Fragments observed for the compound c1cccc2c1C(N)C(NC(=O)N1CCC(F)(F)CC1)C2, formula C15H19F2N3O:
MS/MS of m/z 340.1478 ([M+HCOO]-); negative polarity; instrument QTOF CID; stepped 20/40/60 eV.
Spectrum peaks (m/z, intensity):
123.057|2 C6H7N2O-
145.077|9 C9H9N2-
173.072|12 C10H9N2O-
274.135|24 C15H17FN3O-
294.142|100 C15H18F2N3O-
CCS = 178.4
